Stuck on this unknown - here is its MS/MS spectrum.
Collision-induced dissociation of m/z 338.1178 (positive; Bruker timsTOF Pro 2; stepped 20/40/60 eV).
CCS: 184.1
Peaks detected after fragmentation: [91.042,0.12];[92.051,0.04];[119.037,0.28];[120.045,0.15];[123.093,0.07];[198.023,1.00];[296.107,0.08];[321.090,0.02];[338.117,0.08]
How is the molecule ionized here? [M+H]+
Identify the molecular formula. C15H19N3O4S
2D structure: CS(=O)(=O)Nc1ccc(C(=O)N2C3CCC2CC(=O)NC3)cc1
